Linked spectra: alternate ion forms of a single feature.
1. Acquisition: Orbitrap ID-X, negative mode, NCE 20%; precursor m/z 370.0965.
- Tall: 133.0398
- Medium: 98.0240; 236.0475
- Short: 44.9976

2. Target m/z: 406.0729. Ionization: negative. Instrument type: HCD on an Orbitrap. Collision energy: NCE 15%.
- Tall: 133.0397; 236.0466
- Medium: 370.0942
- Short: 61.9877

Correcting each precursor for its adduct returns 371.1038 from 370.0965 as [M-H]-; 371.1035 from 406.0729 as [M+Cl]-.
Question: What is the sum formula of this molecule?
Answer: C19H18ClN3O3
Question: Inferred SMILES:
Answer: c1cc(Cl)ccc1CCNC(=O)CCC(=O)Nc1noc2ccccc12
Question: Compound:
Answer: N-(1,2-BENZOXAZOL-3-YL)-N'-[2-(4-CHLOROPHENYL)ETHYL]BUTANEDIAMIDE
